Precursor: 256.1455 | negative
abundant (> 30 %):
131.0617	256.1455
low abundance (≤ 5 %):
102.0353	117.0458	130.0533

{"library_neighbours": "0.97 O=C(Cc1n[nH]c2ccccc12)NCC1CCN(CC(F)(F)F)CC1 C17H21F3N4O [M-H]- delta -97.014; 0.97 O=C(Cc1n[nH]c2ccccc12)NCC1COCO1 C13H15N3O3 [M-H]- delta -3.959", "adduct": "[M-H]-", "neutral_mass": "257.1528", "formula": "C15H19N3O", "smiles": "O=C(Cc1n[nH]c2ccccc12)NC1CCCCC1", "name": "N-cyclohexyl-2-(1H-indazol-3-yl)acetamide", "instrument": "Bruker timsTOF Pro 2", "collision_energy": "20/40/60 eV combined", "ccs": "166.3"}
